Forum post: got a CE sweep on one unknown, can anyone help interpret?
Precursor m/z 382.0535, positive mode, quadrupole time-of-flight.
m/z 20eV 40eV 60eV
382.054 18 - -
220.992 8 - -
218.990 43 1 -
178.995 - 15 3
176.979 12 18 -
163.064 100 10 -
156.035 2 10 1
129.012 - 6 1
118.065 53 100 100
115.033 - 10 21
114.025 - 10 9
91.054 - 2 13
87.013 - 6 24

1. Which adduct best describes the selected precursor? [M+H]+
2. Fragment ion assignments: 178.995 C4H7N2O2S2+; 176.979 C4H5N2O2S2+; 118.065 C8H8N+; 115.033 C4H7N2S+; 114.025 C4H6N2S+; 91.054 C7H7+
3. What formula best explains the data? C15H15N3O5S2
4. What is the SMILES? CC(=O)Nc1nc(C)c(S(=O)(=O)N2c3ccccc3CC2C(=O)O)s1
5. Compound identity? 1-[(2-acetamido-4-methyl-1,3-thiazol-5-yl)sulfonyl]-2,3-dihydro-1H-indole-2-carboxylic acid
